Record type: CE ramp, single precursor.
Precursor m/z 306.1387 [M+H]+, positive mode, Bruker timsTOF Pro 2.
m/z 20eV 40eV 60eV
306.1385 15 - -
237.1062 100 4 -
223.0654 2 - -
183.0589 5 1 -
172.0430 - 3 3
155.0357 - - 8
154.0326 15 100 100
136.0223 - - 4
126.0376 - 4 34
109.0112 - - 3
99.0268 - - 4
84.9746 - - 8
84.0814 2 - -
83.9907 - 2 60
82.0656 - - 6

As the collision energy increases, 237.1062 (C12H17N2OS+) gives way to 154.0326 (C7H8NOS+) as the dominant ion.
Question: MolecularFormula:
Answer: C14H19N5OS
Question: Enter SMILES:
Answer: CC(C)c1nc(C(=O)N2CCCC(n3cncn3)C2)cs1
